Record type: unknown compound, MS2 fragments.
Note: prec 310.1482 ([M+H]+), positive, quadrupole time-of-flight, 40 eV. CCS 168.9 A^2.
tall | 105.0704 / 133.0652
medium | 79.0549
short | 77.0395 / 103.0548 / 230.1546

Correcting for [M+H]+, the parent compound comes out at 310.1482 - 1.0073 = 309.1409 Da.
Got 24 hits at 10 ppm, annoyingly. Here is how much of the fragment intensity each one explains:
C14H17F2N5O +2.6 ppm, 100%
C16H23NO3S +3.4 ppm, 100%
C14H20FN5S -4.6 ppm, 100%
C13H19N5O4 -9.0 ppm, 100%
Fragments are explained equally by C16H23NO3S and C13H19N5O4; identified formula C16H23NO3S (+3.4 ppm, RDBE 6).
Fragment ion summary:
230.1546 C15H20NO+, loss of CH4O2S
133.0652 C9H9O+, loss of C7H15NO2S
105.0704 C8H9+, loss of C8H15NO3S
103.0548 C8H7+, loss of C8H17NO3S
79.0549 C6H7+, loss of C10H17NO3S
77.0395 C6H5+, loss of C10H19NO3S; phenyl
Record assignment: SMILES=Cc1cccc(C(=O)N2CCCC(CS(C)(=O)=O)C2)c1C; formula=C16H23NO3S
